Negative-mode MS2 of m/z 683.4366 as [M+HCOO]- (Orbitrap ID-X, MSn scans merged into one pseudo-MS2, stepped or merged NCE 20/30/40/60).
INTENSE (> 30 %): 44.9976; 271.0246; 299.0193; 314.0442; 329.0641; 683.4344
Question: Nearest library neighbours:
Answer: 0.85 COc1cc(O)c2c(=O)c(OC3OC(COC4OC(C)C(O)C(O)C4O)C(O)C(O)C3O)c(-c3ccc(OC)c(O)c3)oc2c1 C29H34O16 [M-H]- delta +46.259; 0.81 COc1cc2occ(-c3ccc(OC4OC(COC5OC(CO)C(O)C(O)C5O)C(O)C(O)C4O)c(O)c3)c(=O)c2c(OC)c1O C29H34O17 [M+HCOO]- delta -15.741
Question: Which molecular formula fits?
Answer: C36H62O9
Question: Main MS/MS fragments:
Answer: 44.9976 CHO2-
Question: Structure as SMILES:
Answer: CC(CCC(O)C(C)(C)O)C1CCC2(C)C3CC=C4C(CCC(OC5OC(CO)C(O)C(O)C5O)C4(C)C)C3(C)C(O)CC12C
Question: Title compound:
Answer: Mogroside I E1
